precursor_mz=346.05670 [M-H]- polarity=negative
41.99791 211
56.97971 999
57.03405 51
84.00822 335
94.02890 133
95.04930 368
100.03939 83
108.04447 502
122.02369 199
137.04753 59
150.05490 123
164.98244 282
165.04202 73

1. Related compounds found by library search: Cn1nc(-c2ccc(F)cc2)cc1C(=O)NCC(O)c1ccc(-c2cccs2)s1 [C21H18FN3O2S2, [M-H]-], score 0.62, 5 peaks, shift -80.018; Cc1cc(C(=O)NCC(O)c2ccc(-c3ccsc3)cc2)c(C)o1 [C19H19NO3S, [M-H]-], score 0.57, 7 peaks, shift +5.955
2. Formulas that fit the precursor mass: C14H13ClF3N3O2 (-2.5 ppm), C17H17NO3S2 (-2.9 ppm), C11H16F3NO6S (-3.1 ppm), C9H10F5N5O4 (-3.8 ppm), C12H12ClF6N3 (+4.6 ppm); 51 CHNOPSFCl formulas within 5 ppm
3. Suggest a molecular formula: C17H17NO3S2
4. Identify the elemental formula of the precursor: C17H16NO3S2-
5. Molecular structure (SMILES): Cc1cc(C(=O)NCC(O)c2ccc(-c3cccs3)s2)c(C)o1
6. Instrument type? Orbitrap ID-X
7. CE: 60% (normalized)
